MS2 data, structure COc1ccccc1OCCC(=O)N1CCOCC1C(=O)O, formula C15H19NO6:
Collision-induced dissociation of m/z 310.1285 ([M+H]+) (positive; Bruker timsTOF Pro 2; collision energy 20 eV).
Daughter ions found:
strong (>30%): 132.0664 [C5H10NO3+] 186.0771 [C8H12NO4+] 179.0714 [C10H11O3+]
medium (5-30%): 264.1239 [C14H18NO4+] 310.1291 [C15H20NO6+] 86.0606 [C4H8NO+] 292.1184 [C15H18NO5+] 130.0506 [C5H8NO3+]
weak (<5%): 137.0608 [C8H9O2+] 140.0714 [C7H10NO2+]
